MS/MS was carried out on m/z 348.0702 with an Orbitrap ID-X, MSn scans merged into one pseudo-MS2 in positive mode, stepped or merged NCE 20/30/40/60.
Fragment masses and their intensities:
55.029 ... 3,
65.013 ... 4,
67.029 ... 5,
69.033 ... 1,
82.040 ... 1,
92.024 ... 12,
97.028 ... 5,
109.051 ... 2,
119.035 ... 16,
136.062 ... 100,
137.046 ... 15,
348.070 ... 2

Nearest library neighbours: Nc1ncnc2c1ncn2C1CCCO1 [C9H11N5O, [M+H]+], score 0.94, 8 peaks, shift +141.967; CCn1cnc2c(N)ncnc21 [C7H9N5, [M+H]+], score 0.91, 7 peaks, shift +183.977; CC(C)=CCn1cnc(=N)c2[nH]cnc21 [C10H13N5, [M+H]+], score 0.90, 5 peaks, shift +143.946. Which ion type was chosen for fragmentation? [M+H]+. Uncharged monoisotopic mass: 347.0631. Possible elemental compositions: C9H16ClF2N5O3S (-0.3 ppm), C10H14N5O7P (-0.5 ppm), C9H15F6NO4S (+0.9 ppm), C8H14F5NO8 (-3.0 ppm); 51 CHNOPSFCl formulas within 5 ppm. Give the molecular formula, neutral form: C10H14N5O7P. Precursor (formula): C10H15N5O7P+. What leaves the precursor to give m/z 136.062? C5H9O7P. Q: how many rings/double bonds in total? 7. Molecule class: Nucleosides, nucleotides, and analogues > Purine nucleotides > Purine ribonucleotides. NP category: Carbohydrates / Nucleosides. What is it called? 5'-adenylic acid. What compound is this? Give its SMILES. Nc1ncnc2c1ncn2C1OC(COP(=O)(O)O)C(O)C1O. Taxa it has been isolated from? Homo sapiens, Caenorhabditis elegans, Phaseolus vulgaris, among others.
